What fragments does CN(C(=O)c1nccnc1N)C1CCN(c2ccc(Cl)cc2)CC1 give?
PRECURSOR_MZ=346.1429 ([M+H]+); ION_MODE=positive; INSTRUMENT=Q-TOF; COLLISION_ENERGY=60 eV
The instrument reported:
**+++ (above 30% of base peak)** 111.000 [C6H4Cl+],138.011 [C7H5ClN+],140.027 [C7H7ClN+]
**++ (5-30%)** 77.039 [C6H5+],94.040 [C4H4N3+],104.050 [C7H6N+],105.058 [C7H7N+],117.058 [C8H7N+],125.016 [C7H6Cl+],130.066 [C9H8N+],131.073 [C9H9N+],139.006,144.081 [C10H10N+],152.027 [C8H7ClN+],153.034,158.098 [C11H12N+],166.042 [C9H9ClN+],178.043 [C10H9ClN+],179.051,194.074 [C11H13ClN+]
